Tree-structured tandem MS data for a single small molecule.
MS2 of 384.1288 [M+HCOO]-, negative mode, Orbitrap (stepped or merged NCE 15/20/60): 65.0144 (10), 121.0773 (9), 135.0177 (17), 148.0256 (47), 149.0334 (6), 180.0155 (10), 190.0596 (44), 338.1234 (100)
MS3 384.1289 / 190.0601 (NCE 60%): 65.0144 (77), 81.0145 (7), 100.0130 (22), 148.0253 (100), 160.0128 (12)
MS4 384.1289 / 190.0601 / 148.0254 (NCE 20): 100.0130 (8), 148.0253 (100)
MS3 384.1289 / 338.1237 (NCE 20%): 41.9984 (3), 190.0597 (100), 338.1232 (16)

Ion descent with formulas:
C16H17F3N5O3-, minus C9H10N2O3 gives C7H7F3N3-, minus C2H4N gives C5H3F3N2-
C16H17F3N5O3-, minus CH2O2 gives C15H15F3N5O-
formula	C15H16F3N5O
smiles	Cc1cc(NC(=O)N2CCn3nc(C(F)(F)F)cc3C2)cc(C)n1
